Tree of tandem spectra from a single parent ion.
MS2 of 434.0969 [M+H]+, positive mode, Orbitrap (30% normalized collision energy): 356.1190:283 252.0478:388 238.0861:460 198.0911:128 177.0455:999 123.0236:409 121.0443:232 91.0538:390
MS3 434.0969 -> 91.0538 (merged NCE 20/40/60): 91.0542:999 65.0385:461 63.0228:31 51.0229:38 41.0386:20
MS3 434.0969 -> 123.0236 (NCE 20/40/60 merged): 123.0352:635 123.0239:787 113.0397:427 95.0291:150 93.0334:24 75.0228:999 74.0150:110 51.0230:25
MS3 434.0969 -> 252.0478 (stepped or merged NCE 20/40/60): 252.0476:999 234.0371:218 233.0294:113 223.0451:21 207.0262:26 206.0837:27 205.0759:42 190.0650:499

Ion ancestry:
C23H17FN3O3S+ -(C8H7FN2O2)-> C15H10NOS+
Question: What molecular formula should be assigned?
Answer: C23H16FN3O3S
Question: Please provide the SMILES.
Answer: c1(-c2cccc(F)c2)nnc(SCC(=O)Nc2ccccc2C(=O)c2ccccc2)o1
